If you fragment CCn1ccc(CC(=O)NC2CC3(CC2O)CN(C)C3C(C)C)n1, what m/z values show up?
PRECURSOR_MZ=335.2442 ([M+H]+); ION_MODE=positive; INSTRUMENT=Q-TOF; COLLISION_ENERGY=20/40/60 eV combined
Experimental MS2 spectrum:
Ion m/z	int
81.0452	23
86.0971	15
91.0548	10
105.0704	11
109.0766	78
133.1015	16
137.0713	34
138.1281	59
150.1282	31
154.0979	50
164.1437	38
168.1385	13
274.1920	33
286.1920	10
292.2029	16
335.2448	100
Collision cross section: 188.4
